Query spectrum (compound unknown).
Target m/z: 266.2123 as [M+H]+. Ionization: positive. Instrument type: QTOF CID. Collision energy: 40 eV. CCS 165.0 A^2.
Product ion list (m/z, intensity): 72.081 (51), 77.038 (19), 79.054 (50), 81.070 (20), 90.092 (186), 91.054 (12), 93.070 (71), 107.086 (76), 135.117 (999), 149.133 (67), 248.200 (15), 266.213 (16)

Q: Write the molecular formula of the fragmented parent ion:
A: C16H28NO2+
Q: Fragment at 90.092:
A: C4H12NO+
Q: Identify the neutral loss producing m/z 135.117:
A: C6H13NO2
Q: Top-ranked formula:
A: C16H27NO2
Q: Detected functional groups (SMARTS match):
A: amide; alcohol
Q: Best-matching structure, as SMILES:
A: CCN(CCO)C(=O)CC12CC3CC(CC(C3)C1)C2
Q: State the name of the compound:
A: 2-(adamantan-1-yl)-N-ethyl-N-(2-hydroxyethyl)acetamide
